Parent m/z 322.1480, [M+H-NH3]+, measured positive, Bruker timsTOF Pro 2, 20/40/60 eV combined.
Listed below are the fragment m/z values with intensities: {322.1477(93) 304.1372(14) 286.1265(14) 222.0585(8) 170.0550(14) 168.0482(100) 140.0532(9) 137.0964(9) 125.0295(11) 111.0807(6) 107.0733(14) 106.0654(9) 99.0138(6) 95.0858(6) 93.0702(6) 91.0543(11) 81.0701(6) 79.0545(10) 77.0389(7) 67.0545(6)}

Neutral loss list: H2O (water) to 304.1372, H4O2 (two waters) to 286.1265
Assigned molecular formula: C17H26N2O3S
Groups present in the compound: amide, thiophene
What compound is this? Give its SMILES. CCc1sc(NC(=O)CCCC2CCOCC2)c(C(N)=O)c1C
